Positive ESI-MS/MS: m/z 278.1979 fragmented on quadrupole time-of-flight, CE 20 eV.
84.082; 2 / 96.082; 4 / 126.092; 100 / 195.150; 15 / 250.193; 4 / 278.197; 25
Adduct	[M+H]+
Neutral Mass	277.1903
Formula	C14H23N5O
Fragments	195.150 C11H19N2O+, 126.092 C7H12NO+, 96.082 C6H10N+
Smiles	CC(=O)N(CC1CCCN1Cc1cnnn1C)C1CC1
